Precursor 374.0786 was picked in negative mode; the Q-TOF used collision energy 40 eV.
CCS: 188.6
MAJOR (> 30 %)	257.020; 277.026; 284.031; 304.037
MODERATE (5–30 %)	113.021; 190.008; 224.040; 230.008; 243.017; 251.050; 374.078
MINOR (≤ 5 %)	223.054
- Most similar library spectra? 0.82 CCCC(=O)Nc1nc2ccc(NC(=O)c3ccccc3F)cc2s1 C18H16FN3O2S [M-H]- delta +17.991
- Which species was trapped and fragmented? [M-H]-
- Formulas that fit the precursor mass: C10H17ClF3N7OS (+0.8 ppm), C18H15F2N3O2S (+1.5 ppm), C9H18F5N3O5S (-7.6 ppm); 139 CHNOPSFCl formulas within 10 ppm
- Formula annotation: C18H15F2N3O2S
- What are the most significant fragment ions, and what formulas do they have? 304.037 C14H8F2N3OS-; 190.008 C8H4N3OS-; 113.021 C6H3F2-
- Present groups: amide; benzene ring; thiazole; aryl fluoride
- In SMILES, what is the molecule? CCCC(=O)Nc1nc2ccc(NC(=O)c3c(F)cccc3F)cc2s1
